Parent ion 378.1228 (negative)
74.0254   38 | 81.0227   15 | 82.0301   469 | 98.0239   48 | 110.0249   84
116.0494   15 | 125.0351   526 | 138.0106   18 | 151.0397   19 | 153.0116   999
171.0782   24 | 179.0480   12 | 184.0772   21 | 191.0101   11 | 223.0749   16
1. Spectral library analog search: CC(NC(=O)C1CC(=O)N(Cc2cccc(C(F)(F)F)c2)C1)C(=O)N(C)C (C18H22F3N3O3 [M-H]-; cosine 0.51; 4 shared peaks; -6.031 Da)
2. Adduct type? [M-H]-
3. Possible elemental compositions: C18H22ClN3O4 (+0.5 ppm), C10H20F3N5O7 (-3.7 ppm), C18H25Cl2F2NO (+5.1 ppm), C16H19ClFN7O (-6.0 ppm); 115 CHNOPSFCl formulas within 10 ppm
4. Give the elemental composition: C18H22ClN3O4
5. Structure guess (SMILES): CC1(C)COC(c2cccc(Cl)c2)CN1C(=O)CN1CCC(=O)NC1=O
6. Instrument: Bruker timsTOF Pro 2
7. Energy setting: 60 eV
8. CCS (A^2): 189.7
